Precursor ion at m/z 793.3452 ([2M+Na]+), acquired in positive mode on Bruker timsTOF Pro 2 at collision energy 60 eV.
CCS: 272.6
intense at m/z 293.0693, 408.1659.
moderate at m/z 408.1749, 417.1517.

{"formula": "C16H27N5O4S", "smiles": "Cc1cc(N2CCCC(NS(=O)(=O)N3CC(C)OC(C)C3)C2=O)n(C)n1"}
